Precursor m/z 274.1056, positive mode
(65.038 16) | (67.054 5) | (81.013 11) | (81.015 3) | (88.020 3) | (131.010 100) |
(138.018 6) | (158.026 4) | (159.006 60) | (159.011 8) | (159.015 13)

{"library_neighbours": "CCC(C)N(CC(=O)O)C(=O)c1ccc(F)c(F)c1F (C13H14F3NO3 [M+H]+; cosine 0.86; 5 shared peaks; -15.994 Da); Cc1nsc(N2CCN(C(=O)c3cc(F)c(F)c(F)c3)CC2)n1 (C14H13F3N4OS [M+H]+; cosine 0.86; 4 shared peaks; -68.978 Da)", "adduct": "[M+H-H2O]+", "candidate_formulas": "C13H16F3NO3 (+2.3 ppm), C10H21Cl2F2N3 (+2.8 ppm), C15H17NO5 (-6.1 ppm), C11H13F4N5 (-6.3 ppm); 30 CHNOPSFCl formulas within 10 ppm", "formula": "C13H16F3NO3", "smiles": "COCC(C)(CCO)NC(=O)c1cc(F)c(F)cc1F", "instrument": "Bruker timsTOF Pro 2", "collision_energy": "60 eV", "ccs": "153.1"}
